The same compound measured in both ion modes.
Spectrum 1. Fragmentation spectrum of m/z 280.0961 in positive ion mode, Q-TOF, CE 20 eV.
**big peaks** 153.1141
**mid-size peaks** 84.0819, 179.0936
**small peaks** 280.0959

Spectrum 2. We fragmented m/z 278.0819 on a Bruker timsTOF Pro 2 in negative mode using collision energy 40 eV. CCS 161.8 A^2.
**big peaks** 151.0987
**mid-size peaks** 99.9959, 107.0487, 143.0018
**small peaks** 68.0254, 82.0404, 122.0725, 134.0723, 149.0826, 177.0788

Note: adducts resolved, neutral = 279.0888 from 280.0961 as [M+H]+, 279.0892 from 278.0819 as [M-H]-.
Q: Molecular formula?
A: C12H14ClN5O
Q: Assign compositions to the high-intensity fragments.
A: from the [M+H]+ precursor, 179.0936 C8H11N4O+, 153.1141 C7H13N4+, 84.0819 C5H10N+
Q: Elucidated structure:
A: c1c(Cl)c[nH]c1C(=O)N1CCCCC1c1nc[nH]n1
